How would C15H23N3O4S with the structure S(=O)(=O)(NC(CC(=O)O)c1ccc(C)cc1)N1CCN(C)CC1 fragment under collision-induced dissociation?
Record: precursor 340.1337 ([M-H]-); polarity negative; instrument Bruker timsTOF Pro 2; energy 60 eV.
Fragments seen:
INTENSE (over 30%)	79.9577 [O3S-]
MODERATE (5 to 30%)	77.9656 [NO2S-] 78.9739 [HNO2S-] 80.9651 178.0651 [C5H12N3O2S-] 198.0218 [C8H8NO3S-]
FAINT (up to 5%)	96.9596 [HO4S-]
Ion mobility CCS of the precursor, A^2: 180.2
